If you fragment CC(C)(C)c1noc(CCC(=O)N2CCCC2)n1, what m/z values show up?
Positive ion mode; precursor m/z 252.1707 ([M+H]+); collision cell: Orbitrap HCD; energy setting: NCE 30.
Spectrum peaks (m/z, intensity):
+++ > 30 %: 154.0863
++ 5–30 %: 252.1710 [C13H22N3O2+] / 126.0914 [C7H12NO+] / 57.0699 [C4H9+]
+ ≤ 5 %: 100.0393 / 72.0808 [C4H10N+]
